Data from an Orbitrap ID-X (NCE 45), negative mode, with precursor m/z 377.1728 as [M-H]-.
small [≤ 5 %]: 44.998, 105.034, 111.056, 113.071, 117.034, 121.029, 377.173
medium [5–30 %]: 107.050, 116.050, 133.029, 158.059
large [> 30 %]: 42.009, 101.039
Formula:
C20H22N6O2
Propose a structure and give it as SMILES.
O=C(OCc1ccccc1)N1CCN(C(c2ccccc2)c2nn[nH]n2)CC1
